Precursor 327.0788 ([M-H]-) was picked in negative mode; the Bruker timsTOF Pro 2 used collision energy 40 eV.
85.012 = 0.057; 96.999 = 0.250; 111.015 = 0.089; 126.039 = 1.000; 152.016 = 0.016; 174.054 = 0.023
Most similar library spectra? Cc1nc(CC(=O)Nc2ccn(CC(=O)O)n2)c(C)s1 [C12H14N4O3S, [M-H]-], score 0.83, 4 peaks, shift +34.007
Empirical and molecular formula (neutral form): C15H15F3N2OS
Which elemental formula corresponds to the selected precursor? C15H14F3N2OS-
Fragmentation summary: 126.039 C6H8NS-; 111.015 C5H5NS-; 96.999 C4H3NS-
Inferred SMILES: CCc1csc(CC(=O)Nc2ccc(C)c(C(F)(F)F)c2)n1
